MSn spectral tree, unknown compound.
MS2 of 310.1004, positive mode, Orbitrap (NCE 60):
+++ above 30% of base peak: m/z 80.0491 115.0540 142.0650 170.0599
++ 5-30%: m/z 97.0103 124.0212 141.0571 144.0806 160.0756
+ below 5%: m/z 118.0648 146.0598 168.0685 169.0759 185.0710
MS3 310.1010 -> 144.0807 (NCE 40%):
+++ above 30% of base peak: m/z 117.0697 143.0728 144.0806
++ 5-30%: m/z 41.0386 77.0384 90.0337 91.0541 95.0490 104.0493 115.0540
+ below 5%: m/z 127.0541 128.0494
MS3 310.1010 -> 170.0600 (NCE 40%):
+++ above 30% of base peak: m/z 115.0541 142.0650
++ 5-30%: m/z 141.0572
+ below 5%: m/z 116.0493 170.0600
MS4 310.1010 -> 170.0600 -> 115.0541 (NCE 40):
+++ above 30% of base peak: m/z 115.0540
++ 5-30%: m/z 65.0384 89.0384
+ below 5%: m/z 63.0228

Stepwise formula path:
C17H16N3OS+ -(C7H6N2OS)-> C10H10N+
C17H16N3OS+ -(C6H8N2S)-> C11H8NO+ -(C2HNO)-> C9H7+
{"adduct": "[M+H]+", "formula": "C17H15N3OS", "smiles": "Cc1ccsc1C=NNC(=O)c1ccc(-n2cccc2)cc1"}
